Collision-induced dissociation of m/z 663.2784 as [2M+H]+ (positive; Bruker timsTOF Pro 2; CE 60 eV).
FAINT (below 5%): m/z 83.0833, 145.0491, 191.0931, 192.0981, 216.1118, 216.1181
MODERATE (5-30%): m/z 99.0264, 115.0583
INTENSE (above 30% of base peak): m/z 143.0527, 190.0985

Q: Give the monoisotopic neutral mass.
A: 331.1354
Q: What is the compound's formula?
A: C17H21N3O2S
Q: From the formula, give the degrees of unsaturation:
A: 9
Q: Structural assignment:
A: Cc1c[nH]c(=O)n1-c1cccc(NC(=O)CC2CCSCC2)c1
Q: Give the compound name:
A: N-[3-(5-methyl-2-oxo-2,3-dihydro-1H-imidazol-1-yl)phenyl]-2-(thian-4-yl)acetamide
